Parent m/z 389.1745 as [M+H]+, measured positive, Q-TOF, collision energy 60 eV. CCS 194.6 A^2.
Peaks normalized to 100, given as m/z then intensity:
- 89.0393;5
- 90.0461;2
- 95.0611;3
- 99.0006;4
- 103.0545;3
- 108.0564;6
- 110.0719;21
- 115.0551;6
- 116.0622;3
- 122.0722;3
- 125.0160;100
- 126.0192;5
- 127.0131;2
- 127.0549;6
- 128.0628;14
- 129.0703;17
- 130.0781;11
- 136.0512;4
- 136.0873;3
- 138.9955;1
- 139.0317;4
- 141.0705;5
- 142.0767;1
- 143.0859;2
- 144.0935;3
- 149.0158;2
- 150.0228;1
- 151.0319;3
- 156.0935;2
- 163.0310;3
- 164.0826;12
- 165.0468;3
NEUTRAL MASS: 388.1666
FRAGMENTS: 164.0826 C8H10N3O+; 129.0703 C10H9+; 128.0628 C10H8+; 125.0160 C7H6Cl+; 110.0719 C5H8N3+
FORMULA: C20H25ClN4O2
RDBE: 10
GROUPS: lactam, secondary amine, benzene ring, pyrazole, aryl chloride
SMILES: Cn1cc(N2CCC(NCC3(c4ccccc4Cl)CCOCC3)C2=O)cn1
